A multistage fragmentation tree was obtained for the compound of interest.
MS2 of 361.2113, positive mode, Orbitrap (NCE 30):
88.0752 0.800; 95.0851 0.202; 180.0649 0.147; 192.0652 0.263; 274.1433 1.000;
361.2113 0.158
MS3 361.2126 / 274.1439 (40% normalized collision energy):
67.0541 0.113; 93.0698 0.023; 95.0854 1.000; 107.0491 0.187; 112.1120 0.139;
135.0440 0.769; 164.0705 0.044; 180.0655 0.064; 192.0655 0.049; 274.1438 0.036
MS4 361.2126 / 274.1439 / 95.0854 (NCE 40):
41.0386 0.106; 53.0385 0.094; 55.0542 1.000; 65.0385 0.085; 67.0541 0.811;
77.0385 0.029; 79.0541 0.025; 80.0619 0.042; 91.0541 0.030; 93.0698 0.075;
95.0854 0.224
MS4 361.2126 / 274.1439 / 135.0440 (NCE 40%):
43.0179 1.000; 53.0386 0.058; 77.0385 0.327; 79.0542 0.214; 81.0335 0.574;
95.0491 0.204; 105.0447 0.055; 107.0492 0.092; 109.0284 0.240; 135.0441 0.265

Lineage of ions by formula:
C20H29N2O4+, minus C4H9NO gives C16H20NO3+, minus C9H9NO3 gives C7H11+
C20H29N2O4+, minus C4H9NO gives C16H20NO3+, minus C8H13NO gives C8H7O2+
ADDUCT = [M+H]+
FORMULA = C20H28N2O4
SMILES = O=C(NCC1(N2CCOCC2)CCCCC1)C1COc2ccccc2O1
